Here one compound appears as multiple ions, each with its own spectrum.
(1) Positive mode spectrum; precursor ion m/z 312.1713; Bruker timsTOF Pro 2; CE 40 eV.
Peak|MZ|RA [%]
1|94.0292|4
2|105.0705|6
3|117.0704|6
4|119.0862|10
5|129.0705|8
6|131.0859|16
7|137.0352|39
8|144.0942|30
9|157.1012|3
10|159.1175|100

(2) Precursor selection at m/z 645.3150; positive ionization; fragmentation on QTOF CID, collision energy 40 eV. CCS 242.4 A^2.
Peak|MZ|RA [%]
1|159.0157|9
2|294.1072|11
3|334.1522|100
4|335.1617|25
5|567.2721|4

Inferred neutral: 311.1640 from 312.1713 as [M+H]+; 311.1629 from 645.3150 as [2M+Na]+
- What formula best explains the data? C18H21N3O2
- Major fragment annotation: from the [M+H]+ precursor, 159.1175 C12H15+; 144.0942 C11H12+; 137.0352 C6H5N2O2+; 131.0859 C10H11+; 119.0862 C9H11+
- Please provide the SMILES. Cc1ccc(C2CCCN2C(=O)c2cc(C(N)=O)c[nH]2)cc1C
